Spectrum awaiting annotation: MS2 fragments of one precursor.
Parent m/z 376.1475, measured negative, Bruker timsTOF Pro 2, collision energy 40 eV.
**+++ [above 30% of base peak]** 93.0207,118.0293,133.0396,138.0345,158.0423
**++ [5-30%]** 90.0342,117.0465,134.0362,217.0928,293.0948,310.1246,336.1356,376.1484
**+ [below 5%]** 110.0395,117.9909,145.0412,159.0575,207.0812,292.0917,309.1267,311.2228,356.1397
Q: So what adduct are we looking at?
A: [M-H]-
Q: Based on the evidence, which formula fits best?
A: C19H21F2N3O3
Q: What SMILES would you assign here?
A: O=C(Nc1ccccc1N1CCC(O)CC1)c1ccnc(OCC(F)F)c1
